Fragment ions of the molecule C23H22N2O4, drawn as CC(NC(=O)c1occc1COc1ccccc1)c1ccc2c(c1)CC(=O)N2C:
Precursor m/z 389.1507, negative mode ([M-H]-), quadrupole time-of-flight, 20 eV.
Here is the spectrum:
Big peaks (over 30%): 172.0769 [C11H10NO-] / 389.1502 [C23H21N2O4-]. Mid-size peaks (5 to 30%): 93.0345 [C6H5O-] / 216.0665 [C12H10NO3-] / 295.1088 [C17H15N2O3-].
